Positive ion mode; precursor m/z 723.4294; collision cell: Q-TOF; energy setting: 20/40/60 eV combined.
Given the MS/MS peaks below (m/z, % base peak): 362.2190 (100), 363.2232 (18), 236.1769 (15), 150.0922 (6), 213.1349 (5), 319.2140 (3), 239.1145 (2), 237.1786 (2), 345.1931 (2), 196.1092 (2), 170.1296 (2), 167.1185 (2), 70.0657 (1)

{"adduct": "[2M+H]+", "formula": "C18H27N5O3", "fragments": "362.2190 C18H28N5O3+; 319.2140 C17H27N4O2+; 236.1769 C13H22N3O+; 213.1349 C9H17N4O2+; 150.0922 C9H12NO+", "smiles": "CC(C)Cc1c[nH]c(C(=O)N2CC(N(C)C(=O)C3(NC(N)=O)CC3)C2)c1"}
